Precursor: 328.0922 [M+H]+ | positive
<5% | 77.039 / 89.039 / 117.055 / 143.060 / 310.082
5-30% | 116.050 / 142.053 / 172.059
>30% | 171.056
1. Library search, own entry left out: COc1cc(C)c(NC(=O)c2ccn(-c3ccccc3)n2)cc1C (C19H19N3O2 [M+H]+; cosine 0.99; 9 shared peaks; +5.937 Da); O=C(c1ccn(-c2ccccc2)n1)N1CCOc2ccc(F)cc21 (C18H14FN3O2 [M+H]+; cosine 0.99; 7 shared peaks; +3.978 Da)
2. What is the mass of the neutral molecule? 327.0842
3. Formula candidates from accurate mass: C11H22ClN3O2S2 (+2.2 ppm), C17H14FN3OS (+2.3 ppm), C15H18ClNO5 (-7.4 ppm), C8H13F3N7O2P (+8.8 ppm); 67 CHNOPSFCl formulas within 10 ppm
4. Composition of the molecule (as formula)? C17H14FN3OS
5. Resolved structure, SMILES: CSc1ccc(NC(=O)c2ccn(-c3ccccc3)n2)cc1F
6. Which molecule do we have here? N-[3-fluoro-4-(methylsulfanyl)phenyl]-1-phenyl-1H-pyrazole-3-carboxamide
7. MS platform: Bruker timsTOF Pro 2
8. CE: 20/40/60 eV combined
9. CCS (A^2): 263.6
